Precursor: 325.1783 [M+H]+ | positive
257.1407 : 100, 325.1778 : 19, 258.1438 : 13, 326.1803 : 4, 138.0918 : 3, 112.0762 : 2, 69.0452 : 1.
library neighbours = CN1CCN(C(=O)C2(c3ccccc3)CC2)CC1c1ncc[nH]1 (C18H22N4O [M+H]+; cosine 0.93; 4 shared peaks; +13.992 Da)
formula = C17H20N6O
groups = amide; nitrile; pyridine; piperidine; imidazole
smiles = N#Cc1ccc(N2CCC(C(=O)NCCn3ccnc3)CC2)nc1
instrument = Bruker timsTOF Pro 2
collision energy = 20 eV
ccs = 172.2
